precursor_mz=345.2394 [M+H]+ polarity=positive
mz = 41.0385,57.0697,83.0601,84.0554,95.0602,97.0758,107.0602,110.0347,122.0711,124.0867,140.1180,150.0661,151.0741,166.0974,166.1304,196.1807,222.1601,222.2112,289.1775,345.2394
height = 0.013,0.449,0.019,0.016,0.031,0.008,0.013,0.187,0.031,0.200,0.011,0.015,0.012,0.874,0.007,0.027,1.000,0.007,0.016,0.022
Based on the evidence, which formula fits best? C18H28N6O. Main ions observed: 222.1601 C12H20N3O+, 166.0974 C8H12N3O+, 124.0867 C6H10N3+, 122.0711 C6H8N3+, 95.0602 C5H7N2+, 57.0697 C4H9+. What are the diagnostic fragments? 57.0697 = butyl cation. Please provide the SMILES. Cc1nccc(CNC(=O)Nc2cc(C(C)(C)C)nn2C(C)(C)C)n1. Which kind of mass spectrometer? Orbitrap ID-X. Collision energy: stepped or merged NCE 15/20/60.
